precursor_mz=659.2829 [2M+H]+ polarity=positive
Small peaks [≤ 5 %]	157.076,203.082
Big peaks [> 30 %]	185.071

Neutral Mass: 329.1376
Formula: C17H19N3O4
Fragments: 185.071 C11H9N2O+
Groups: carboxylic acid; amide; benzene ring; morpholine; pyrazole
Smiles: Cc1cnn(-c2ccc(C(=O)N3CCOCC3CC(=O)O)cc2)c1
Name: 2-{4-[4-(4-methyl-1H-pyrazol-1-yl)benzoyl]morpholin-3-yl}acetic acid
Instrument: Bruker timsTOF Pro 2
Collision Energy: 60 eV
Ccs: 250.4
